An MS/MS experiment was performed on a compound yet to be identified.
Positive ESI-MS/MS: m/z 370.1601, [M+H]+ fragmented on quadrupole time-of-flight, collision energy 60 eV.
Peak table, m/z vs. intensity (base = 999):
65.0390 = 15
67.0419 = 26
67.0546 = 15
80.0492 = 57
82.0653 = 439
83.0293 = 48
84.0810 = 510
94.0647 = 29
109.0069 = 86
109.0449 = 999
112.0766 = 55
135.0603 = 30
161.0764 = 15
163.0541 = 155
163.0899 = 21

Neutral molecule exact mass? 369.1522
Precursor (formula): C17H25FN3O3S+
What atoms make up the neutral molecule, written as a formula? C17H24FN3O3S
RDBE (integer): 7
SMILES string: NS(=O)(=O)N1CCC(C(=O)NC2CCC(c3ccc(F)cc3)C2)CC1
Structure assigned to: N-[3-(4-fluorophenyl)cyclopentyl]-1-sulfamoylpiperidine-4-carboxamide
